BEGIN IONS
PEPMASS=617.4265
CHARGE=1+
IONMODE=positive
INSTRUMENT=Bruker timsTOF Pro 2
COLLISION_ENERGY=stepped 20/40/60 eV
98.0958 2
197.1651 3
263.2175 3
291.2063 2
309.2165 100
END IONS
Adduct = [2M+H]+
Formula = C17H28N2O3
Precursor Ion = C34H57N4O6+
Fragments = 309.2165 C17H29N2O3+; 197.1651 C11H21N2O+
Groups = carboxylic acid; lactam; tertiary amine; piperidine
Smiles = O=C(O)CC1(CN2CCC(CN3CCCCC3=O)CC2)CC1
